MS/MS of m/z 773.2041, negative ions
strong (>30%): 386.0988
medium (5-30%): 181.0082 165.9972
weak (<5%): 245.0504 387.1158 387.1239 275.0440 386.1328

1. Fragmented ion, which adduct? [2M-H]-
2. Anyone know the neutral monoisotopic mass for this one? 387.1053
3. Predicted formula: C19H18FN3O3S
4. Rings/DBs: 12
5. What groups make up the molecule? amide; nitrile; sulfonamide; benzene ring; piperidine; aryl fluoride
6. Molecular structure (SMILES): c1cc(F)ccc1NC(=O)C1CCN(S(=O)(=O)c2ccc(C#N)cc2)CC1
7. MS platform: Bruker timsTOF Pro 2
8. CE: 20/40/60 eV combined
9. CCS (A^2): 261.0
